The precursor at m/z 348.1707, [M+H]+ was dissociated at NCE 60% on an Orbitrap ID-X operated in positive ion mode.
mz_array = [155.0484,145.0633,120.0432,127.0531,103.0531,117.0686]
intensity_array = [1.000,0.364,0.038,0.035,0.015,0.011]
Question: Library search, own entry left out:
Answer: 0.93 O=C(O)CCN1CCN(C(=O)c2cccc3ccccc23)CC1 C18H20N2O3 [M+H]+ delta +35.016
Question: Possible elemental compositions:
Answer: C21H21N3O2 (+0.1 ppm), C18H25ClF3N (+1.9 ppm), C15H27Cl2N5 (-2.7 ppm), C11H27FN3O6P (+3.7 ppm); 23 CHNOPSFCl formulas within 5 ppm
Question: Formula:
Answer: C21H21N3O2
Question: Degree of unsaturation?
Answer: 13
Question: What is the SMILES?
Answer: Cc1ccc(C(=O)NCCCNC(=O)c2cccc3ccccc23)cn1
